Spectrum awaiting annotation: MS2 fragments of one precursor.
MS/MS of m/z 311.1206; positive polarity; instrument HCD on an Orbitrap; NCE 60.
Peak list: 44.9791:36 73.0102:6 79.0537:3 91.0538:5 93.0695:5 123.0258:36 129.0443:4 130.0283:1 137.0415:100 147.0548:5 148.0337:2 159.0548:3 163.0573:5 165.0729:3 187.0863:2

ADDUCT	[M+H]+
NEUTRAL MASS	310.1140
PRECURSOR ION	C18H19N2OS+
FORMULA	C18H18N2OS
SMILES	Cc1ccc(SCCCn2cnc3ccccc3c2=O)cc1
NAME	3-{3-[(4-methylphenyl)sulfanyl]propyl}-4(3H)-quinazolinone
